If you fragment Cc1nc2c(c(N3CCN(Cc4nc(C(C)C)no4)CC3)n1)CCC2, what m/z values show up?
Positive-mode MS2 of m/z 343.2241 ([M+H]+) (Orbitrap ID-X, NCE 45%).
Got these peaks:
82.065 (16), 135.092 (2), 150.102 (20), 161.107 (8), 162.103 (2), 174.103 (5), 176.118 (100), 188.118 (3), 202.134 (39), 231.160 (49), 301.177 (21), 343.224 (15)
